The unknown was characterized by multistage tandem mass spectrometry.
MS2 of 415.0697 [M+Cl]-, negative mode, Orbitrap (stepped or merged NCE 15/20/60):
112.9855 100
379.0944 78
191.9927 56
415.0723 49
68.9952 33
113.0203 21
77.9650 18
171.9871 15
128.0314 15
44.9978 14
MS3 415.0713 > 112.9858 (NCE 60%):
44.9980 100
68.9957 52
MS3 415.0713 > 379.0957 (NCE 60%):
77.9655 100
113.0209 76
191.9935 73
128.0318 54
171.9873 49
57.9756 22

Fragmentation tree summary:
C18H18ClF2N2O3S- -(C13H16ClFN2O3)-> C5H2FS-
C18H18ClF2N2O3S- -(ClH)-> C18H17F2N2O3S-
Formula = C18H18F2N2O3S
Smiles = O=C(Nc1ccccc1)C1CCN(S(=O)(=O)c2cccc(F)c2F)CC1
